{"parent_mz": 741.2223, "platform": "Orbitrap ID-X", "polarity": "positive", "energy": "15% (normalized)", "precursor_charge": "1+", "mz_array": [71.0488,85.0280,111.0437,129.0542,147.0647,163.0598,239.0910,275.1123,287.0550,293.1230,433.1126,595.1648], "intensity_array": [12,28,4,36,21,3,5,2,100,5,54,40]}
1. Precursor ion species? [M+H]+
2. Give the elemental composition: C33H40O19
3. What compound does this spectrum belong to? Grosvenorine
4. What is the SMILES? CC1OC(Oc2c(-c3ccc(O)cc3)oc3cc(OC4OC(C)C(O)C(O)C4OC4OC(CO)C(O)C(O)C4O)cc(O)c3c2=O)C(O)C(O)C1O
5. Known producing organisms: Sedum sarmentosum
